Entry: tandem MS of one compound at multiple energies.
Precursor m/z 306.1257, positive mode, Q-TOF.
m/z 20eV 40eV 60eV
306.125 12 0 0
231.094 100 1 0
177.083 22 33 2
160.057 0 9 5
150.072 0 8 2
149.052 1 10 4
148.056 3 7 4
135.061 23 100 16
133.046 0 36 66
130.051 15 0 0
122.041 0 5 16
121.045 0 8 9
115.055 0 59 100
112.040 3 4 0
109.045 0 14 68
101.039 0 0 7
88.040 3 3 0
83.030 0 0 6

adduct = [M+H]+
formula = C15H16FN3O3
smiles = O=C(CO)NCCc1nc(C2(c3ccccc3F)CC2)no1
